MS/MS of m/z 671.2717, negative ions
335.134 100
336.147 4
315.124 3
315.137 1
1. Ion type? [2M-H]-
2. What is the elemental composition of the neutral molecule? C16H18F2N4O2
3. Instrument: Bruker timsTOF Pro 2
4. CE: 20 eV
5. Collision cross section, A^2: 243.1
